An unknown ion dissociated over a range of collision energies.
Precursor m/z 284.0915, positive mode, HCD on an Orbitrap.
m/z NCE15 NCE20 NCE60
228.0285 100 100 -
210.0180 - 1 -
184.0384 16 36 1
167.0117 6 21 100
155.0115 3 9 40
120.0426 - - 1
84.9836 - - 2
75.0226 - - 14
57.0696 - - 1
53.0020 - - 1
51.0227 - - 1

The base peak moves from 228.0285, C7H7ClN5O2+, at the lowest energy to 167.0117, C6H4ClN4+, at the highest.
- So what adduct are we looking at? [M+H]+
- Determine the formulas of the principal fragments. 228.0285 C7H7ClN5O2+; 184.0384 C6H7ClN5+; 167.0117 C6H4ClN4+; 155.0115 C5H4ClN4+
- Formula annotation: C11H14ClN5O2
- Structural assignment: CC(C)(C)OC(=O)NCc1nnc2ccc(Cl)nn12
